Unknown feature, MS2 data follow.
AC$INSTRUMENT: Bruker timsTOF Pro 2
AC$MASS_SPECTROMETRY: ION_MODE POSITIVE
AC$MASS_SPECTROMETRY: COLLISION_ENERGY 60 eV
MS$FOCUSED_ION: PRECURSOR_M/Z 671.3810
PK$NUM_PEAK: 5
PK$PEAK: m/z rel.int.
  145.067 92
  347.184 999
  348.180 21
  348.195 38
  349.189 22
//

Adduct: [2M+Na]+
Formula: C19H24N4O
Smiles: CN1CCN(C(=O)c2ccc3c(c2)CCC3)CC1c1nccn1C
